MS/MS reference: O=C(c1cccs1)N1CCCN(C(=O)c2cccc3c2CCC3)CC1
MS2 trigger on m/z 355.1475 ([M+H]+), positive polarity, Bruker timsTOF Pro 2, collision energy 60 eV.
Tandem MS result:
strong (>30%): 117.070 [C9H9+] 115.055 [C9H7+] 145.065 [C10H9O+]
medium (5-30%): 91.055 [C7H7+] 110.991 [C5H3OS+]
CCS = 178.3
